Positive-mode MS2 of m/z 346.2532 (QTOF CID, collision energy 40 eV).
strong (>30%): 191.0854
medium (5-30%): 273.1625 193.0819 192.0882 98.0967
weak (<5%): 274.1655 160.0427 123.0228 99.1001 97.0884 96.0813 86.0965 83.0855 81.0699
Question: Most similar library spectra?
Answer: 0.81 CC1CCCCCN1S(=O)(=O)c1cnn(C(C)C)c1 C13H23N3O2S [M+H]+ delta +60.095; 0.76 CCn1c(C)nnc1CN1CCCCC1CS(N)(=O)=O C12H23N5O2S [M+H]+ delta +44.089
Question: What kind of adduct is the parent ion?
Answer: [M+H]+
Question: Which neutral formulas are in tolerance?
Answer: C15H29F2N7 (+1.9 ppm), C22H32FNO (-2.5 ppm), C17H35N3O2S (+2.7 ppm); 12 CHNOPSFCl formulas within 10 ppm
Question: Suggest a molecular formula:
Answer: C17H35N3O2S
Question: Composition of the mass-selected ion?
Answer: C17H36N3O2S+
Question: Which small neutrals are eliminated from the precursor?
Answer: C4H11N (diethylamine) to 273.1625
Question: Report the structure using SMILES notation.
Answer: C(C)N(CC)CC1CCN(S(=O)(=O)N(C)C2CCCCC2)CC1
Question: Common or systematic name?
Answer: N-cyclohexyl-4-[(diethylamino)methyl]-N-methylpiperidine-1-sulfonamide
